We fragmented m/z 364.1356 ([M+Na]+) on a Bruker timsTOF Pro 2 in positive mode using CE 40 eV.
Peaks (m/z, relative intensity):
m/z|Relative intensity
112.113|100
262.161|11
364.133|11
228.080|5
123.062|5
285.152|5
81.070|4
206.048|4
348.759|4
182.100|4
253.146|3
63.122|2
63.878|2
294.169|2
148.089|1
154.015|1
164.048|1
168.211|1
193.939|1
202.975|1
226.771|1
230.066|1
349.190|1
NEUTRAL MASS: 341.1461
FORMULA: C17H24FNO3S
RDBE: 6
GROUPS: amide, sulfone, benzene ring, aryl fluoride
SMILES: CN(C(=O)CCc1cccc(F)c1)C1CCCCC1S(C)(=O)=O
